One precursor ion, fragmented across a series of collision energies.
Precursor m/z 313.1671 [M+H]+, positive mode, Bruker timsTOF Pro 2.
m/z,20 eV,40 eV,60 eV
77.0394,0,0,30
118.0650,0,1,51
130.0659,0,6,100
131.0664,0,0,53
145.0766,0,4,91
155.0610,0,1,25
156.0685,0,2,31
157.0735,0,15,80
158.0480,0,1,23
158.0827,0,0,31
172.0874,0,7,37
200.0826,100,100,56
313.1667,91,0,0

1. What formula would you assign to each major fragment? 200.0826 C11H10N3O+, 172.0874 C10H10N3+, 158.0827 C10H10N2+, 156.0685 C10H8N2+, 155.0610 C10H7N2+, 145.0766 C9H9N2+, 77.0394 C6H5+
2. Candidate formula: C17H20N4O2
3. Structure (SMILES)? Cc1c(NC(=O)N2C3CCC2COC3)cnn1-c1ccccc1
